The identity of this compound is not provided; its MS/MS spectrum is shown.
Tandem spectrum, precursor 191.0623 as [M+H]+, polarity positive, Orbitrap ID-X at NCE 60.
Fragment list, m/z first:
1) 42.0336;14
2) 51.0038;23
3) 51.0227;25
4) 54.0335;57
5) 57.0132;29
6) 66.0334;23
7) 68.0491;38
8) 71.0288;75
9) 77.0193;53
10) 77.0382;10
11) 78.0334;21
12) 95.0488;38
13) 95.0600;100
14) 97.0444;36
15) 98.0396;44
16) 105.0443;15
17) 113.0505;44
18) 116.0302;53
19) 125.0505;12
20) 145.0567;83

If [M+H]+ is correct, the neutral compound is 191.0623 - 1.0073 = 190.0550 Da.
Note: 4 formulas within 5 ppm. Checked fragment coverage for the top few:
C12H11Cl +0.5 ppm, 4%
C7H8F2N2O2 -1.9 ppm, 98%
C10H7FN2O +4.1 ppm, 73%
C8H12FO2P -4.6 ppm, 27%
m/z 145.0567 cannot arise from C10H7FN2O, but from C7H8F2N2O2 it is readily C6H7F2N2+.
The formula C7H8F2N2O2 best accounts for the observed fragments, at -1.9 ppm and RDBE 4.
Breaking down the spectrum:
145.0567 C6H7F2N2+, loss of formic acid (or H2O + CO) (CH2O2)
116.0302 C5H4F2N+, loss of C2H5NO2
113.0505 C5H6FN2+, loss of C2H3FO2
105.0443 C6H5N2+, loss of CH4F2O2
98.0396 C5H5FN+, loss of C2H4FNO2
95.0600 C5H7N2+, loss of C2H2F2O2
78.0334 C5H4N+, loss of C2H5F2NO2
66.0334 C4H4N+, loss of C3H5F2NO2
51.0038 CHF2+, loss of C6H8N2O2
Spectrum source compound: Cc1cc(C(F)F)n(CC(=O)O)n1, C7H8F2N2O2.
